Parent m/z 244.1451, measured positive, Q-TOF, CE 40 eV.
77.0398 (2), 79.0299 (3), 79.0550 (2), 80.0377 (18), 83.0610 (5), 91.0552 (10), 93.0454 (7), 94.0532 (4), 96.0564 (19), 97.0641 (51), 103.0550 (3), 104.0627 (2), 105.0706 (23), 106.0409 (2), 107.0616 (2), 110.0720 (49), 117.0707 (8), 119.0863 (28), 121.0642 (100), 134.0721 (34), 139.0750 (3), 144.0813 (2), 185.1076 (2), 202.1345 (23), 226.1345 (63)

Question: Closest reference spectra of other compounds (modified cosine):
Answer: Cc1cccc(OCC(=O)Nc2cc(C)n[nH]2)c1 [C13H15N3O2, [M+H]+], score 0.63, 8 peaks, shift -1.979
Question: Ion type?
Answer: [M+H]+
Question: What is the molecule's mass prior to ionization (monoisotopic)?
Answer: 243.1372
Question: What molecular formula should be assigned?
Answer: C14H17N3O
Question: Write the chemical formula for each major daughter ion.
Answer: 226.1345 C14H16N3+, 202.1345 C12H16N3+, 134.0721 C7H8N3+, 119.0863 C9H11+, 110.0720 C5H8N3+, 105.0706 C8H9+, 96.0564 C4H6N3+, 80.0377 C4H4N2+
Question: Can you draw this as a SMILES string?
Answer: c1c(CCc2ccccc2C)n[nH]c1NC(C)=O
